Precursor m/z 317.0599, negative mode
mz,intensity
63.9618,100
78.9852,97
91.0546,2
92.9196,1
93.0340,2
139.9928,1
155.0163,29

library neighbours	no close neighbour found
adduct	[M-H]-
neutral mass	318.0674
formula	C15H14N2O4S
precursor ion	C15H13N2O4S-
fragments	78.9852 CH3O2S-, 63.9618 O2S-
smiles	c1(C#N)c(NC(=O)CS(=O)(=O)c2ccccc2)oc(C)c1C
instrument	Orbitrap ID-X
collision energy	NCE 60%
